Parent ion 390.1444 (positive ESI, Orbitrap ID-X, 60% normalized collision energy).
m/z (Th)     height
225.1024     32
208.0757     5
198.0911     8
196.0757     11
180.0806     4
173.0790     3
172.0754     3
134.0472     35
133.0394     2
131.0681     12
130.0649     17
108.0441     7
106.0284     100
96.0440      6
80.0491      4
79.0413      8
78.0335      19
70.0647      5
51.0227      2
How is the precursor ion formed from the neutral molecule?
[M+H]+
Q: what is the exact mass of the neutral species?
389.1376
Which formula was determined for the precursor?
C22H20N3O4+
Main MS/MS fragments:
225.1024 C14H13N2O+; 134.0472 C7H6N2O+; 130.0649 C9H8N+; 106.0284 C6H4NO+; 78.0335 C5H4N+
Note: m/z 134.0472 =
C7H6N2O+
Which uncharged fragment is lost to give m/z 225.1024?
C8H7NO3
Formula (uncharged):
C22H19N3O4
Count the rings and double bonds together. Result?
15
Which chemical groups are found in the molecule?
amide; benzene ring; pyridine
Report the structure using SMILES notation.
O=C(NC(Cc1ccccc1)C(=O)Nc1ccc2c(c1)OCO2)c1cccnc1
